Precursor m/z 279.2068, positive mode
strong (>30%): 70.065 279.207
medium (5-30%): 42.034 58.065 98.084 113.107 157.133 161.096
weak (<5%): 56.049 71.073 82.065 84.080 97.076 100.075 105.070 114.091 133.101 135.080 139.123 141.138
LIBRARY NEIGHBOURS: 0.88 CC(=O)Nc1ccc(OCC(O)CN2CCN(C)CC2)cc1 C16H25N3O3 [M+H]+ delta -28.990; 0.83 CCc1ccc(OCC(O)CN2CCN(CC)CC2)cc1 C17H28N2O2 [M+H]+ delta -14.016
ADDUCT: [M+H]+
CANDIDATE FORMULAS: C16H26N2O2 (+0.3 ppm), C9H26N8S (-2.1 ppm), C11H27ClN6 (+3.4 ppm), C13H27FN2O3 (-3.8 ppm)
FORMULA: C16H26N2O2
FRAGMENTS: 157.133 C8H17N2O+, 113.107 C6H13N2+, 70.065 C4H8N+, 58.065 C3H8N+, 42.034 C2H4N+
SMILES: Cc1cccc(OCC(O)CN2CCN(C)CC2)c1C
INSTRUMENT: Orbitrap ID-X, MSn scans merged into one pseudo-MS2
COLLISION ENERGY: NCE 15/20/40/45/60 merged
